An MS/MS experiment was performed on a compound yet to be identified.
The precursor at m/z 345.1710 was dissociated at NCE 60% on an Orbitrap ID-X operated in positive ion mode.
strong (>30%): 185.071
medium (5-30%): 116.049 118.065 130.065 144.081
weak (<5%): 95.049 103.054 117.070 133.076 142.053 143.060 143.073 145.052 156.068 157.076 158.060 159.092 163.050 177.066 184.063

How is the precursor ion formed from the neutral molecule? [M+H]+
Provide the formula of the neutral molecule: C21H20N4O
What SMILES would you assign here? Cc1cnn(-c2ccccc2)c1C(=O)NCCc1c[nH]c2ccccc12
